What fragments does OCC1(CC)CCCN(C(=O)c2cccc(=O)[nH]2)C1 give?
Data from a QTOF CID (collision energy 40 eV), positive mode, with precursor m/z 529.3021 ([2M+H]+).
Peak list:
109.1016, 21; 122.0260, 34
126.1282, 160; 139.0504, 47
247.1448, 100; 265.1549, 999
